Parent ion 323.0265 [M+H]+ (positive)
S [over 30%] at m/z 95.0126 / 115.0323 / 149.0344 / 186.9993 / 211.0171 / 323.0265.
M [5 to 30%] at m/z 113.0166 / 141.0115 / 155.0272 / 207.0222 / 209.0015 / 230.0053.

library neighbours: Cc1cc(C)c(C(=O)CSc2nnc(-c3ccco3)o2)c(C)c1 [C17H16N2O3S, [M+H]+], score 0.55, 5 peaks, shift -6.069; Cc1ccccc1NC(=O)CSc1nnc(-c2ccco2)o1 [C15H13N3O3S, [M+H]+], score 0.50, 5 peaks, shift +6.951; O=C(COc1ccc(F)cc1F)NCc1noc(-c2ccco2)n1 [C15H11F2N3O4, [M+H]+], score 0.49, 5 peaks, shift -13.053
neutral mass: 322.0194
candidate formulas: C12H10N4O3S2 (-0.6 ppm), C11H6N4O8 (+2.1 ppm), C12H7F5N2OS (-2.2 ppm), C7H10F4N4O2S2 (+3.4 ppm), C11H14O7S2 (+3.5 ppm); 56 CHNOPSFCl formulas within 5 ppm
formula: C12H10N4O3S2
fragments: 211.0171 C8H7N2O3S+, 209.0015 C8H5N2O3S+, 186.9993 C6H7N2OS2+, 155.0272 C6H7N2OS+, 141.0115 C5H5N2OS+, 115.0323 C4H7N2S+, 113.0166 C4H5N2S+
name: 2-[[5-(furan-2-yl)-1,3,4-oxadiazol-2-yl]sulfanyl]-N-(4-methyl-1,3-thiazol-2-yl)acetamide
smiles: N(C(=O)CSc1nnc(-c2ccco2)o1)c1nc(C)cs1
instrument: Orbitrap ID-X
collision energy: NCE 20
